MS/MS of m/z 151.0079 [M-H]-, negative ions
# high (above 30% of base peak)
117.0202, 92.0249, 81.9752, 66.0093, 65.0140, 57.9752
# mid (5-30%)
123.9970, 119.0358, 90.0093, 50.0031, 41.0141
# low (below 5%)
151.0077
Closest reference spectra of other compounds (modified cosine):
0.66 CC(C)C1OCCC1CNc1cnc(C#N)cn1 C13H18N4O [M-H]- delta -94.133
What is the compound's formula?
C5H4N4S
PRECURSOR_FORMULA:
C5H3N4S-
Can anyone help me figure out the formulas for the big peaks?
119.0358 C5H3N4-; 117.0202 C5HN4-
Chemical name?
mercaptopurine
Assigned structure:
c1nc2ncnc(S)c2[nH]1
Instrument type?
Orbitrap ID-X
Which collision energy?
NCE 60%
